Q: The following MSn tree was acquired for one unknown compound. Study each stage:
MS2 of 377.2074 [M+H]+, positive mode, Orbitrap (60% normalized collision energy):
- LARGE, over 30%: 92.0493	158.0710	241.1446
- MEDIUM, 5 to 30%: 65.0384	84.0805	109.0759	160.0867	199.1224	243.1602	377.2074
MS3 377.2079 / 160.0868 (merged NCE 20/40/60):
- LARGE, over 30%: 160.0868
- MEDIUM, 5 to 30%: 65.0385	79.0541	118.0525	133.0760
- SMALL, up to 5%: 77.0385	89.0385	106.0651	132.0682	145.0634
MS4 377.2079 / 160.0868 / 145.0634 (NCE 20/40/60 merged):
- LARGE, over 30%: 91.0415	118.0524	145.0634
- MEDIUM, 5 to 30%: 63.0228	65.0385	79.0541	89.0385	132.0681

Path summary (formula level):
C21H25N6O+, minus C12H15N3O gives C9H10N3+, minus CH3 gives C8H7N3+
Q: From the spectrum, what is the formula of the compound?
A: C21H24N6O
Q: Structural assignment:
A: Cc1cc(C)c2c(N3CCCCC3)nc(C(=O)NCc3cccnc3)nc2n1
Q: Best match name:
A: 5,7-DIMETHYL-4-(PIPERIDIN-1-YL)-N-[(PYRIDIN-3-YL)METHYL]PYRIDO[2,3-D]PYRIMIDINE-2-CARBOXAMIDE
